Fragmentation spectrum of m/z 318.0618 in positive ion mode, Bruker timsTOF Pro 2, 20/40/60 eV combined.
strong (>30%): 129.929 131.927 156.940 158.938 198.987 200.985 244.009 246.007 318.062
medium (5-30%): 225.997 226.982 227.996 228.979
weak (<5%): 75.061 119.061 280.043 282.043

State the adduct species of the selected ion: [M+H]+
Determine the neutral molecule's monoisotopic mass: 317.0539
Report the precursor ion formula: C12H18BrFN3O+
Main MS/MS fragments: 244.009 C8H11BrN3O+; 198.987 C7H8BrN2+; 156.940 C4H2BrN2+
Propose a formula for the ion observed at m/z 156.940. C4H2BrN2+
Single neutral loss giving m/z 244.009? C4H7F
Assigned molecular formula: C12H17BrFN3O
Total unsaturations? 5
Structural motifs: amide; pyrimidine; aryl bromide
Suggested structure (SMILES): CC(C)c1ncc(Br)c(C(=O)NC(C)(C)CF)n1
